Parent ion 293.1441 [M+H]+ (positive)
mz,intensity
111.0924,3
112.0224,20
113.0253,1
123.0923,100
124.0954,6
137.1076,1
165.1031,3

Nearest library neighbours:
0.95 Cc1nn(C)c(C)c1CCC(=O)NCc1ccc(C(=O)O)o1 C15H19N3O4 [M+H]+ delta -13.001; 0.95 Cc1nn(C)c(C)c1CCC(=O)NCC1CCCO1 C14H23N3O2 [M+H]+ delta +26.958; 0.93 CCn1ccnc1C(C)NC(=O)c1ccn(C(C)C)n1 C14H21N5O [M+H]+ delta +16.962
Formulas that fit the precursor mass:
C14H20N4OS (+3.6 ppm), C6H16F4N8O (-5.1 ppm), C11H16N8O2 (-9.6 ppm); 24 CHNOPSFCl formulas within 10 ppm
Provide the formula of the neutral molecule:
C14H20N4OS
Exercise: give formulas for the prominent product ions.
165.1031 C9H13N2O+; 123.0923 C7H11N2+; 112.0224 C5H6NS+
Detected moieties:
amide, pyrazole, thiazole
Can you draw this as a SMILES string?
Cc1csc(CNC(=O)CCc2c(C)nn(C)c2C)n1
Instrument:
Bruker timsTOF Pro 2
Which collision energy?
40 eV
CCS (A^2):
165.9
